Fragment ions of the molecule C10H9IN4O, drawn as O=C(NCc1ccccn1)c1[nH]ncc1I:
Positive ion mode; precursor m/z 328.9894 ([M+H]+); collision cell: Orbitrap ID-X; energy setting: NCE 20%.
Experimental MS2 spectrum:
pk 109.0756 0.09 C6H9N2+
pk 110.0597 0.08
pk 220.9212 0.03 C4H2IN2O+
pk 310.9786 0.69 C10H8IN4+
pk 328.9892 1.00 C10H10IN4O+
